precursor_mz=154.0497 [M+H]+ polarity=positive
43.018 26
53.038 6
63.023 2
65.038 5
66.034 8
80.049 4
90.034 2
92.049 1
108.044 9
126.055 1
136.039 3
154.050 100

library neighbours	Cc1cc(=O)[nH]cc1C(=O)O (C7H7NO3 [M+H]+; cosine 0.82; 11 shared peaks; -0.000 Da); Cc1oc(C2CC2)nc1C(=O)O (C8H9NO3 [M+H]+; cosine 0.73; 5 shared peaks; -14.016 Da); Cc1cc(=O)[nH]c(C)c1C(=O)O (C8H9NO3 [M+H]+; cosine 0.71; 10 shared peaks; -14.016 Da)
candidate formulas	C5H9F2NS (+0.3 ppm), C7H7NO3 (-1.1 ppm)
formula	C7H7NO3
fragments	108.044 C6H6NO+, 80.049 C5H6N+, 66.034 C4H4N+
smiles	Cc1cc(C(=O)O)cc(=O)[nH]1
instrument	Orbitrap ID-X, MSn scans merged into one pseudo-MS2
collision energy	merged NCE 15/20/40/45/60
